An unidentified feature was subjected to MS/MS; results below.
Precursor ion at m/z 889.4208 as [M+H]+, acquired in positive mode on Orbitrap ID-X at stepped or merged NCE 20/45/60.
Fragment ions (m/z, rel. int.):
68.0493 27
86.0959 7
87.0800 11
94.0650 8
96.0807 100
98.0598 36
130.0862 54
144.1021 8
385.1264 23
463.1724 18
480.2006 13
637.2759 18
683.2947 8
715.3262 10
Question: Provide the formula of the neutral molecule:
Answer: C49H54F2N8O6
Question: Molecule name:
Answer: Ledipasvir
Question: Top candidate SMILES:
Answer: c1nc(C2CC3(CC3)CN2C(=O)C(NC(=O)OC)C(C)C)[nH]c1-c1ccc2c(c1)C(F)(F)c1cc(-c3ccc4nc(C5C6CCC(C6)N5C(=O)C(NC(=O)OC)C(C)C)[nH]c4c3)ccc1-2
